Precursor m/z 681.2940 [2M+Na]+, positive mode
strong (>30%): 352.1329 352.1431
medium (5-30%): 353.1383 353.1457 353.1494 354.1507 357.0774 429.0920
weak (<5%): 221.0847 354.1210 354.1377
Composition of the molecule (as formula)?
C13H23N5O3S
Precursor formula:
C26H46N10NaO6S2+
Instrument:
Bruker timsTOF Pro 2
Which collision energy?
20 eV
CCS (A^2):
239.5
